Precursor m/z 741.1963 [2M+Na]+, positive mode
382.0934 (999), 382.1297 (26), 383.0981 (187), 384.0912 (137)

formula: C18H18ClN3O3
instrument: Bruker timsTOF Pro 2
collision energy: stepped 20/40/60 eV
ccs: 247.7
